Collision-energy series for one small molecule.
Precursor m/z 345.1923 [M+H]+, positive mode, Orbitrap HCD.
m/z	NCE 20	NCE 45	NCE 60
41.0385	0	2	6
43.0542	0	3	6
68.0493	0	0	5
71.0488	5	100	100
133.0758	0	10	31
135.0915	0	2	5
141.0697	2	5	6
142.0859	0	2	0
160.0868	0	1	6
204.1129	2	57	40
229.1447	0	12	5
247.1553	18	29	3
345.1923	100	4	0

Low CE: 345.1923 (C18H25N4O3+) most intense. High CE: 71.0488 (C4H7O+) most intense.
{"fragments": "247.1553 C13H19N4O+, 229.1447 C13H17N4+, 204.1129 C11H14N3O+, 133.0758 C8H9N2+, 71.0488 C4H7O+", "formula": "C18H24N4O3", "smiles": "Cc1cc(C(=O)N2CCN(C(=O)C3CCCO3)CC2)nc(C2CC2)n1"}
